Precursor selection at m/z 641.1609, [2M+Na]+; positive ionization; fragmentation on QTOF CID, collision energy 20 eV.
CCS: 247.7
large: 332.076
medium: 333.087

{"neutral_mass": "309.0862", "formula": "C15H11N5O3"}
